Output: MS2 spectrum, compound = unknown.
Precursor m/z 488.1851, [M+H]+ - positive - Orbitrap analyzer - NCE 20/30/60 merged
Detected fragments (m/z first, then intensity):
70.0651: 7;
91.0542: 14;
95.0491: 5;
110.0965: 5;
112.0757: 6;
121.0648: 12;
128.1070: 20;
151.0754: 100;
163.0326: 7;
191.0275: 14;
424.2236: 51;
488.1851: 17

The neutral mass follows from [M+H]+ as 488.1851 - 1.0073 = 487.1778 Da.
Tolerance 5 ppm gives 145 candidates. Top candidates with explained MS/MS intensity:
C15H31FN7O6PS 0.0 ppm, 100%
C24H29N3O6S +0.2 ppm, 100%
C22H31F2N3O3S2 +0.7 ppm, 100%
C17H29N9O4S2 -1.2 ppm, 100%
The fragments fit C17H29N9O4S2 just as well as C24H29N3O6S, but the true formula is C24H29N3O6S (+0.2 ppm, RDBE 12).
Taking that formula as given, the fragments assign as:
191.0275 C9H7N2OS+, loss of C15H23NO5
163.0326 C8H7N2S+, loss of C16H23NO6
151.0754 C9H11O2+, loss of C15H19N3O4S
128.1070 C7H14NO+, loss of C17H16N2O5S
121.0648 C8H9O+, loss of C16H21N3O5S
112.0757 C6H10NO+, loss of C18H20N2O5S
95.0491 C6H7O+, loss of C18H23N3O5S
91.0542 C7H7+, loss of C17H23N3O6S; benzyl/tropylium
70.0651 C4H8N+, loss of C20H22N2O6S
Likely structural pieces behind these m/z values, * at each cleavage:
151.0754 *Cc1cc(OC)cc(OC)c1
112.0757 *N1CC(C)OC(C)C1
ID: COc1cc(CS(=O)(=O)c2nc3ccccc3n2CC(=O)N2CC(C)OC(C)C2)cc(OC)c1  FORMULA: C24H29N3O6S
